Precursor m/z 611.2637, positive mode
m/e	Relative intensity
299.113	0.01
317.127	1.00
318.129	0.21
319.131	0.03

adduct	[2M+Na]+
formula	C18H18N2O2
precursor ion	C36H36N4NaO4+
rdbe	11
instrument	Bruker timsTOF Pro 2
collision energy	40 eV
ccs	246.3
